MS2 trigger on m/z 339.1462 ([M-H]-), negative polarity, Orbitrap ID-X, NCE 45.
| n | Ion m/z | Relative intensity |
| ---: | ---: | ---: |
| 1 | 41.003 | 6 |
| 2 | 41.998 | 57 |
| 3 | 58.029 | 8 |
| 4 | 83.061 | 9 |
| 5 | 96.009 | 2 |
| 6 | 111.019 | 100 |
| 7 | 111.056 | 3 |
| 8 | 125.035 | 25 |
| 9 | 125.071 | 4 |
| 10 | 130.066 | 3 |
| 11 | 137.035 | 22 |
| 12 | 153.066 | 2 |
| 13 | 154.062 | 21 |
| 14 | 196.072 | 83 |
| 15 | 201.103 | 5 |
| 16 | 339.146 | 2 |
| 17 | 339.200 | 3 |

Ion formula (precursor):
C18H19N4O3-
What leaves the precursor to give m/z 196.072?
C10H9N
What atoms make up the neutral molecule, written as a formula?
C18H20N4O3
Rings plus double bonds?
11
Substructure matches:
amide; imide; urea; benzene ring; indole; piperazine
2D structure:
Cc1ccc2[nH]cc(CCC(=O)N3CCN4C(=O)NC(=O)C4C3)c2c1
